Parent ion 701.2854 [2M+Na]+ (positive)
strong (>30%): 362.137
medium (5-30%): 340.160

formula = C20H21NO4
fragments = 362.137 C20H21NNaO4+
instrument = Bruker timsTOF Pro 2
collision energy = 20 eV
ccs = 255.8
